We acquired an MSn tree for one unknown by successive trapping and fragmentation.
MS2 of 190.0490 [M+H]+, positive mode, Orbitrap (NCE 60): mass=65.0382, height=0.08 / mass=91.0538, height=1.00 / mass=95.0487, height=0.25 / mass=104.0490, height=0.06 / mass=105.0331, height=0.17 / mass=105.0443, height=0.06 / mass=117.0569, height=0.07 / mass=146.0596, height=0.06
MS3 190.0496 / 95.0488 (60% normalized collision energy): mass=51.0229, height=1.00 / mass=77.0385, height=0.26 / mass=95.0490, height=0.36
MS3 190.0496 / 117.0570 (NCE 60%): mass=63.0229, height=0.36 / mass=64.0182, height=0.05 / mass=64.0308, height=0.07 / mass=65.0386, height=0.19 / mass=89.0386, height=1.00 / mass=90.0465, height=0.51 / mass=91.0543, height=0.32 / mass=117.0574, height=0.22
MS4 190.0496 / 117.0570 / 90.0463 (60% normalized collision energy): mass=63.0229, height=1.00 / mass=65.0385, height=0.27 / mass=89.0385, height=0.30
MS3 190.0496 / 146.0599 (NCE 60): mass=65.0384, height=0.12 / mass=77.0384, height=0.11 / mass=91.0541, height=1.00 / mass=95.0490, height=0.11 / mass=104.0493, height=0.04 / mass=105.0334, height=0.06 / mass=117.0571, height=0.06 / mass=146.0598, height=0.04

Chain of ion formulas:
C10H8NO3+, minus C2HO3 gives C8H7N+, minus CHN gives C7H6+
C10H8NO3+, minus CO2 gives C9H8NO+
Question: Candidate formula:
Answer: C10H7NO3
Question: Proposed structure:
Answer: O=C(O)c1cnc(-c2ccccc2)o1
Question: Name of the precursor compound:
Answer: 2-phenyloxazole-5-carboxylic acid
